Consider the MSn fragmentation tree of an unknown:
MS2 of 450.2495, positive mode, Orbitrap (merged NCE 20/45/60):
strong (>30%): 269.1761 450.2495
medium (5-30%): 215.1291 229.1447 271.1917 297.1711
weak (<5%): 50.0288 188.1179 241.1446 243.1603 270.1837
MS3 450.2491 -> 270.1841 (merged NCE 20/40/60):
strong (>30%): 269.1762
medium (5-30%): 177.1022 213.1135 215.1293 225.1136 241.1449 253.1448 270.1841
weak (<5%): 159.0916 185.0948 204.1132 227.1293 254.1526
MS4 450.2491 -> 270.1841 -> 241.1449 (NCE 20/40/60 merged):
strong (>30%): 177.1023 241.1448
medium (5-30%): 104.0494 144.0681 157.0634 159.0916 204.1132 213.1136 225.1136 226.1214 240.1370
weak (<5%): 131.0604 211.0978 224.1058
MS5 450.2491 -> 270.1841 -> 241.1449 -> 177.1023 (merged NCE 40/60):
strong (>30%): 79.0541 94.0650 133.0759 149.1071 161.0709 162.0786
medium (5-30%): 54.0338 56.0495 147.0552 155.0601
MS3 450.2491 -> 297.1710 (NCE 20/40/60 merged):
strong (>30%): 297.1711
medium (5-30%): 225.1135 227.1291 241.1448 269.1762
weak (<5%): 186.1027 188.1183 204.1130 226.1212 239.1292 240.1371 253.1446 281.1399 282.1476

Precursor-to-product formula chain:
C25H32N5O3+ -(C8H11NO2)-> C17H21N4O+
1. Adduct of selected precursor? [M+H]+
2. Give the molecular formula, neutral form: C25H31N5O3
3. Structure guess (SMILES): CCc1nc2cc(N3CCCC(C(=O)Nc4ccc(OC)cc4OC)C3)cnc2nc1CC
4. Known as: 1-{2,3-DIETHYLPYRIDO[2,3-B]PYRAZIN-7-YL}-N-(2,4-DIMETHOXYPHENYL)PIPERIDINE-3-CARBOXAMIDE
